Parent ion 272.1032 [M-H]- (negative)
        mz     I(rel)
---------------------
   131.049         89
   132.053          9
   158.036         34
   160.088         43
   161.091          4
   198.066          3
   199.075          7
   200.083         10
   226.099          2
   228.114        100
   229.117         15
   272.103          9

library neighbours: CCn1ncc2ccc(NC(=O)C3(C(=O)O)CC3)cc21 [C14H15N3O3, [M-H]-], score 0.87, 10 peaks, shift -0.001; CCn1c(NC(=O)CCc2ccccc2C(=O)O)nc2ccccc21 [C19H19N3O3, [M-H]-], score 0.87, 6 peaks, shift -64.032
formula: C14H15N3O3
fragments: 228.114 C13H14N3O-, 200.083 C11H10N3O-, 198.066 C11H8N3O-, 160.088 C9H10N3-, 158.036 C8H4N3O-
neutral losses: CO2 (carbon dioxide) to 228.114
smiles: CCn1cc2ccc(NC(=O)C3(C(=O)O)CC3)cc2n1
instrument: Bruker timsTOF Pro 2
collision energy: 20/40/60 eV combined
ccs: 172.2
